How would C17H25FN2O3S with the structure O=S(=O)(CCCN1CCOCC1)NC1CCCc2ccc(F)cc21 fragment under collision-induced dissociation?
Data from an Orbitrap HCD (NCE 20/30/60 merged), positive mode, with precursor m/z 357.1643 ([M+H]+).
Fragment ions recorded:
MODERATE, 5-30%: 109.0447 [C7H6F+]	122.0270 [C3H8NO2S+]	126.0913 [C7H12NO+]
INTENSE, >30%: 100.0756 [C5H10NO+]	149.0762 [C10H10F+]	192.0691 [C7H14NO3S+]	209.0958	357.1646 [C17H26FN2O3S+]
